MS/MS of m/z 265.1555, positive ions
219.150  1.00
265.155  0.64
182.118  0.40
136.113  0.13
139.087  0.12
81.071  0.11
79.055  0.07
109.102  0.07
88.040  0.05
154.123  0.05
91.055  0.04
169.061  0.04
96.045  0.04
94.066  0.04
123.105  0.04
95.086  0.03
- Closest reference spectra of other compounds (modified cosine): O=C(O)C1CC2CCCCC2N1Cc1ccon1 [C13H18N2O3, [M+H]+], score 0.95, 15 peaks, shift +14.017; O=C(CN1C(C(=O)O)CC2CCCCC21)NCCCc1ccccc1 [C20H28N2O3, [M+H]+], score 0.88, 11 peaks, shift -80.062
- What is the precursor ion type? [M+H]+
- Neutral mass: 264.1474
- Candidate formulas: C11H21FN2O4 (-1.2 ppm), C14H20N2O3 (+3.1 ppm), C13H25ClO3 (-3.8 ppm), C14H20F4 (-7.2 ppm); 13 CHNOPSFCl formulas within 10 ppm
- Which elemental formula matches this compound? C14H20N2O3
- Identify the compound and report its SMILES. Cc1cc(CN2C(C(=O)O)CC3CCCCC32)no1
- MS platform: Bruker timsTOF Pro 2
- Which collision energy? 20/40/60 eV combined
- CCS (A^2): 159.1
